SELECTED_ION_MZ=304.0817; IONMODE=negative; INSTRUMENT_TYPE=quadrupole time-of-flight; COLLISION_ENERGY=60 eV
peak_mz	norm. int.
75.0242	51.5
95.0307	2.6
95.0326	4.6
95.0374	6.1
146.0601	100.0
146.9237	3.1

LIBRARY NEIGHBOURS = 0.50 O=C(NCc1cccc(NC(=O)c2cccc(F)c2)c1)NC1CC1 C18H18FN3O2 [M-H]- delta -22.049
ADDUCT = [M-H]-
NEUTRAL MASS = 305.0886
CANDIDATE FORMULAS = C8H18ClF2N5OS (+0.4 ppm), C9H16FN7S2 (-0.9 ppm), C16H16FNO2S (+1.3 ppm), C13H15ClF3N3 (-5.5 ppm); 47 CHNOPSFCl formulas within 10 ppm
FORMULA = C16H16FNO2S
PRECURSOR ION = C16H15FNO2S-
RDBE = 9
NAME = 3-fluoro-N-[3-(methanesulfinylmethyl)-2-methylphenyl]benzamide
SMILES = Cc1c(CS(C)=O)cccc1NC(=O)c1cccc(F)c1
